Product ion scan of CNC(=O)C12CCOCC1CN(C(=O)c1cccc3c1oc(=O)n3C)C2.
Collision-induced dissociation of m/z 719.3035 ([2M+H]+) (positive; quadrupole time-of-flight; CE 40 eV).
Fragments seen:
167.1197/339
173.0690/257
196.1456/206
210.1607/59
360.1555/1000
